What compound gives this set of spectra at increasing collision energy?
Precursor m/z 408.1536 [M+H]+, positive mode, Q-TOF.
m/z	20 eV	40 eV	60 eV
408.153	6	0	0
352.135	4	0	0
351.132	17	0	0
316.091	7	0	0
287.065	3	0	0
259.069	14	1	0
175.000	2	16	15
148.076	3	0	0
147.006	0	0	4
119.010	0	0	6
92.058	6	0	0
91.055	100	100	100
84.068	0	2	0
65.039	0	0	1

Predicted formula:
C20H20F3N3O3
Translate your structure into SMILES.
CN(Cc1ccccc1)C(=O)N1CCN(C(=O)c2cc(F)c(F)c(O)c2F)CC1
